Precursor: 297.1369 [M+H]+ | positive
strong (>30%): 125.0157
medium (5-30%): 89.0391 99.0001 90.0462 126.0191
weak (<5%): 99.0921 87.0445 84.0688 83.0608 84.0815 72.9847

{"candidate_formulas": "C15H21ClN2O2 (+1.6 ppm), C14H21N2O3P (+2.2 ppm), C13H26ClO3P (-4.0 ppm), C11H14F2N8 (-4.5 ppm); 31 CHNOPSFCl formulas within 10 ppm", "formula": "C15H21ClN2O2", "smiles": "O=C(O)CCCN1CCN(Cc2ccc(Cl)cc2)CC1", "instrument": "Bruker timsTOF Pro 2", "collision_energy": "60 eV", "ccs": "173.9"}
